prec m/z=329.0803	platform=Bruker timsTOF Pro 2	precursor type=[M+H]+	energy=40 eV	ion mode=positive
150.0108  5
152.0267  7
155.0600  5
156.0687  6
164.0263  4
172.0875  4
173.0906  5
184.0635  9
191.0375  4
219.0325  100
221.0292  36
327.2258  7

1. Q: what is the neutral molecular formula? C16H13ClN4O2
2. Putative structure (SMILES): c1(-n2ncc(C(=O)Nc3cccnc3O)c2C)ccccc1Cl
